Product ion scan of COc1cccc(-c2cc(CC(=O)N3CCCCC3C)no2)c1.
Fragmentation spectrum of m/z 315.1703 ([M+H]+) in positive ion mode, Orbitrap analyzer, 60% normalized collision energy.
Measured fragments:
# S (above 30% of base peak)
55.0542 [C4H7+] / 100.1120 [C6H14N+] / 133.0647 / 135.0440 / 145.0522 [C9H7NO+]
# M (5-30%)
83.0854 [C6H11+] / 98.0963 [C6H12N+] / 103.0541 / 117.0572 [C8H7N+] / 130.0651 [C9H8N+] / 160.0756 [C10H10NO+] / 216.0657 [C12H10NO3+]
